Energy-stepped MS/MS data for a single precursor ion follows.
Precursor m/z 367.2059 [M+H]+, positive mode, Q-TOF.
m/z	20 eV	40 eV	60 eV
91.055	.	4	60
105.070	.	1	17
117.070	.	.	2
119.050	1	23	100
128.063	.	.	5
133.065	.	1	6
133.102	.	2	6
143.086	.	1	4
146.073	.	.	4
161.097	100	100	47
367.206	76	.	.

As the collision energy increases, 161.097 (C11H13O+) gives way to 119.050 (C8H7O+) as the dominant ion.
FRAGMENTS	161.097 C11H13O+, 119.050 C8H7O+, 105.070 C8H9+, 91.055 C7H7+
FORMULA	C19H30N2O3S
SMILES	CCCS(=O)(=O)NC1CCN(Cc2cccc3c2OC(C)(C)C3)CC1
NAME	N-{1-[(2,2-dimethyl-2,3-dihydro-1-benzofuran-7-yl)methyl]piperidin-4-yl}propane-1-sulfonamide
